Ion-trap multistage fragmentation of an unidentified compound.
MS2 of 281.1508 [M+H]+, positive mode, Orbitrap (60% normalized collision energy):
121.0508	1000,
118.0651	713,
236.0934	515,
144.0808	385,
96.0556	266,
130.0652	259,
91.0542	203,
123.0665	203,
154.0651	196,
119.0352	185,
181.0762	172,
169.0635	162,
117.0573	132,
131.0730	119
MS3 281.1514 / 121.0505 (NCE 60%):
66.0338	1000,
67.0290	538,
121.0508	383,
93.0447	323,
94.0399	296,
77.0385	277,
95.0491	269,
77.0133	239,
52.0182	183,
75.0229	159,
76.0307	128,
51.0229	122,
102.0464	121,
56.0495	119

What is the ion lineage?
C15H17N6+, minus C10H12N2 gives C5H5N4+
Which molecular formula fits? C15H16N6
What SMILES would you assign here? NCCC1CN(c2ncnc3[nH]ncc23)c2ccccc21
